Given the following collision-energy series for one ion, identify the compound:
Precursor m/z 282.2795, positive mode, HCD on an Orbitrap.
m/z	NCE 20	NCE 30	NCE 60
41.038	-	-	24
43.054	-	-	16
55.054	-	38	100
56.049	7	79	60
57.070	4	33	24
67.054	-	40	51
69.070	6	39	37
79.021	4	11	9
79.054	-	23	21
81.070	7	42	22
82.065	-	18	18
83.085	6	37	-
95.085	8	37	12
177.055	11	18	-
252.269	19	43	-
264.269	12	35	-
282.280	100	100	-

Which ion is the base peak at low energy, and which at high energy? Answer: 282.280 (C18H36NO+) and 55.054 (C4H7+), respectively.
adduct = [M+H-H2O]+
fragments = 264.269 C18H34N+, 252.269 C17H34N+, 95.085 C7H11+, 83.085 C6H11+, 82.065 C5H8N+, 81.070 C6H9+, 79.054 C6H7+, 69.070 C5H9+
formula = C18H37NO2
class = Organonitrogen compounds / Amines
np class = Fatty acids / Sphingolipids
smiles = CCCCCCCCCCCCCC=CC(O)C(N)CO
name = sphingosine
